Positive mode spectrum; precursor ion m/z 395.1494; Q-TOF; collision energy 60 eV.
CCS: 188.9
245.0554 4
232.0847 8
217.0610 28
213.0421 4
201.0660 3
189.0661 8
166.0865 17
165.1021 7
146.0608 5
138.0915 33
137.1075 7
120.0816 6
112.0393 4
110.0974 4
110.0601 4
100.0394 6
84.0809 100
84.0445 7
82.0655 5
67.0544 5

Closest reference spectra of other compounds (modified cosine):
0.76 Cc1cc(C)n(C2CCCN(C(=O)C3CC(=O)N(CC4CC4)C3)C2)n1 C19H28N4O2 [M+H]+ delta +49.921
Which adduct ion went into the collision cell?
[M+H]+
So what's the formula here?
C18H23ClN4O4
Annotate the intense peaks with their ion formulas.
217.0610 C11H9N2O3+, 189.0661 C10H9N2O2+, 138.0915 C8H12NO+, 137.1075 C8H13N2+, 84.0809 C5H10N+
Compound:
1-(3-aminopiperidin-1-yl)-3-[3-(3-chloro-4,5-dimethoxyphenyl)-1,2,4-oxadiazol-5-yl]propan-1-one
Report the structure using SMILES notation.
COc1c(Cl)cc(-c2noc(CCC(=O)N3CCCC(N)C3)n2)cc1OC
